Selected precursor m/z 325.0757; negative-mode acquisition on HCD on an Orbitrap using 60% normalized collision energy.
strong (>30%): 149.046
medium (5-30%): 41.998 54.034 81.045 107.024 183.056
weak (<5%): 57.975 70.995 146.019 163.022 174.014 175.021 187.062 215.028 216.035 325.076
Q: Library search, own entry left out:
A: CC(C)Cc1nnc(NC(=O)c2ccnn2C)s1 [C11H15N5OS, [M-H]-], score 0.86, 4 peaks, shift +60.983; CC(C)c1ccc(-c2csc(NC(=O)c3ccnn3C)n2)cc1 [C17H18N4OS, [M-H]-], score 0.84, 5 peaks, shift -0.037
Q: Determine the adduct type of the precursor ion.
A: [M-H]-
Q: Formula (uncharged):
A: C16H14N4O2S
Q: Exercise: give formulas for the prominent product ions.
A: 107.024 C5H3N2O-; 81.045 C4H5N2-; 41.998 CNO-
Q: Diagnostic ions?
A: 41.998 = cyanate
Q: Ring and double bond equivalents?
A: 12
Q: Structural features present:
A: amide; ketone; benzene ring; pyrazole; thiazole
Q: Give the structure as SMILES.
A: CC(=O)c1sc(NC(=O)c2ccnn2C)nc1-c1ccccc1
